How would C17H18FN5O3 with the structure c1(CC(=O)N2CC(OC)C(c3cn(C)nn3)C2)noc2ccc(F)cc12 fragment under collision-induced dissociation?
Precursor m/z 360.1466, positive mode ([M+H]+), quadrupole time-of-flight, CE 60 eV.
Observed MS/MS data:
80.050   664
94.066   594
95.030   892
107.062   1000
108.069   996
122.041   876 = C7H5FN+
150.036   838 = C8H5FNO+
151.019   482
